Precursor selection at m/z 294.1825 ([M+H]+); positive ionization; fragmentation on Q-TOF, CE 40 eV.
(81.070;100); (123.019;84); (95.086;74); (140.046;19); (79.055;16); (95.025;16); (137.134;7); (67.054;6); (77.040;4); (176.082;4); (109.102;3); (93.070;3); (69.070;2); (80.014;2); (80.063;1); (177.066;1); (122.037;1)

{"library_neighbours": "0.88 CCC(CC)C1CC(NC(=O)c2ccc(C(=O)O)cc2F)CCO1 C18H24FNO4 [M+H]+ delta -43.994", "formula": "C15H23N3O3", "fragments": "123.019 C5H3N2O2+, 95.086 C7H11+, 81.070 C6H9+", "groups": "amide; alcohol", "smiles": "CC(C)C(NC(=O)c1ccc(=O)[nH]n1)C1(CO)CCCC1"}
